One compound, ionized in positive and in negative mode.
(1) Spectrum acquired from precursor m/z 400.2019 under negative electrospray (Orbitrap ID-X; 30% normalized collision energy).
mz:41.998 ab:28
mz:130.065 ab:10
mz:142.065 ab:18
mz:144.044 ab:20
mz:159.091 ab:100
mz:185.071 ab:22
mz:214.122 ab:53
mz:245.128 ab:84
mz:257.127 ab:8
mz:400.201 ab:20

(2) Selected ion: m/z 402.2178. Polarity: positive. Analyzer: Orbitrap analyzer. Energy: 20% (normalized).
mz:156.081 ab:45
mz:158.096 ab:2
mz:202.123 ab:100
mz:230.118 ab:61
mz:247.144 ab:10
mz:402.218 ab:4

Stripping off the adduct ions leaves 401.2092 from 400.2019 as [M-H]-; 401.2105 from 402.2178 as [M+H]+.
1. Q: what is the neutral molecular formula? C25H27N3O2
2. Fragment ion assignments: from the [M+H]+ precursor, 247.144 C14H19N2O2+; 230.118 C14H16NO2+; 202.123 C13H16NO+; 156.081 C11H10N+
3. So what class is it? Organic acids and derivatives > Carboxylic acids and derivatives > Amino acids, peptides, and analogues
4. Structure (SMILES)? CC(C)CC(C(=O)N1CCc2[nH]c3ccccc3c2C1)N1Cc2ccccc2C1=O
